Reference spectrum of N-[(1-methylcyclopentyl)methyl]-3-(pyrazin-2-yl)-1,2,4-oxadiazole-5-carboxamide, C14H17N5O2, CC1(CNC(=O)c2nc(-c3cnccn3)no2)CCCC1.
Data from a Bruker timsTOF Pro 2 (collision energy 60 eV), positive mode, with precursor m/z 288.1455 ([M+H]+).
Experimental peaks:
mz,intensity,formula
79.030,100,C4H3N2+
121.051,14,C5H5N4+
94.041,10,
106.040,3,C5H4N3+
97.101,2,C7H13+
CCS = 176.6
